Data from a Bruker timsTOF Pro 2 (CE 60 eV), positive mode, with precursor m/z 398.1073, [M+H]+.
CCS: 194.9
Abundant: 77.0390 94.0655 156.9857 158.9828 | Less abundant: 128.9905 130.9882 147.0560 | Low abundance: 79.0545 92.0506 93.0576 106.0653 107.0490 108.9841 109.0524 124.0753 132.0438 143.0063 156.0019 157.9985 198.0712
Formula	C21H17ClFN3O2
Fragments	156.9857 C7H3ClFO+; 128.9905 C6H3ClF+; 106.0653 C7H8N+; 94.0655 C6H8N+; 77.0390 C6H5+
Groups	amide, urea, benzene ring, aryl fluoride, aryl chloride
Smiles	Cc1ccc(NC(=O)Nc2ccccc2)cc1NC(=O)c1ccc(F)cc1Cl
